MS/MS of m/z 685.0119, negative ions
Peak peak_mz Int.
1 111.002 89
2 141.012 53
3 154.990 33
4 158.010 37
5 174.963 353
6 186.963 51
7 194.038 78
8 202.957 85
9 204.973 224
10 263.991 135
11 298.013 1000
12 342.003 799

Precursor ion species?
[2M-H]-
Which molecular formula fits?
C11H12ClF2NO5S
Molecular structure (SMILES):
COc1c(C(=O)O)cc(Cl)cc1S(=O)(=O)N(C)CC(F)F
Instrument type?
Bruker timsTOF Pro 2
CE:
20/40/60 eV combined
Collision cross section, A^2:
227.1
